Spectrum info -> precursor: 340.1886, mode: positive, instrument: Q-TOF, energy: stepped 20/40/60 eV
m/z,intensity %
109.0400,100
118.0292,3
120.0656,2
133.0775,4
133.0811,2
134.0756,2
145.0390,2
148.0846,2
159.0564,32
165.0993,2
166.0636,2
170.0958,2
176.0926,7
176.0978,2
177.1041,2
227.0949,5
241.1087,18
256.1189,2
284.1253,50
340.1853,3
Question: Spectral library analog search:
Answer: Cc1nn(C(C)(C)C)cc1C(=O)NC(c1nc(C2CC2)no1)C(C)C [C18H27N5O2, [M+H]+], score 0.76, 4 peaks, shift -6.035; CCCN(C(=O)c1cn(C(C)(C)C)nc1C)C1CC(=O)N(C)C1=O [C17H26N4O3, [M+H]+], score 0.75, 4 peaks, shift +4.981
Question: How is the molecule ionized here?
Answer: [M+H]+
Question: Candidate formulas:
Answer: C19H24F3NO (+1.0 ppm), C17H21N7O (+1.7 ppm), C14H22FN7O2 (-1.7 ppm), C13H26FN3O6 (+2.2 ppm), C19H30ClNS (+7.6 ppm); 34 CHNOPSFCl formulas within 10 ppm
Question: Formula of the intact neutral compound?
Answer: C17H21N7O
Question: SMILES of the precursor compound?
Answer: Cc1cc(C(=O)Nc2cccc(-c3nnnn3C)c2)nn1C(C)(C)C
